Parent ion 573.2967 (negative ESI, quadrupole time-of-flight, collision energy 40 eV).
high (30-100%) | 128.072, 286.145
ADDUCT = [2M-H]-
FORMULA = C17H21NO3
PRECURSOR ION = C34H41N2O6-
GROUPS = carboxylic acid, amide, benzene ring, piperidine
SMILES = O=C(O)C1CCCN(C(=O)Cc2ccc3c(c2)CCC3)C1
